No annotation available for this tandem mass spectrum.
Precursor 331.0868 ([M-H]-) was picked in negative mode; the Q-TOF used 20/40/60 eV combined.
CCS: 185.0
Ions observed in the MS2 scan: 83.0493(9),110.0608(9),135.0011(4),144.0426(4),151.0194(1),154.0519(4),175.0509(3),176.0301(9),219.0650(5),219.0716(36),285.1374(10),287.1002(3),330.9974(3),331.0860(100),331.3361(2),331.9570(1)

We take [M-H]-, so the intact neutral weighs 331.0868 + 1.0073 = 332.0941 Da.
Formula: C15H16N4O3S, -0.7 ppm, RDBE 10 (one of 80 candidates at 10 ppm).
MS2 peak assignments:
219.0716 C10H11N4S-, loss of C5H4O3
176.0301 C8H6N3S-, loss of C7H9NO3
154.0519 C7H8NO3-, loss of C8H7N3S
135.0011 C6H3N2S-, loss of C9H12N2O3
110.0608 C6H8NO-, loss of C9H7N3O2S
83.0493 C5H7O-, loss of C10H8N4O2S
Assigned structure O=C(O)C1CC1C(=O)N1CCN(c2ncnc3sccc23)CC1; molecular formula C15H16N4O3S.
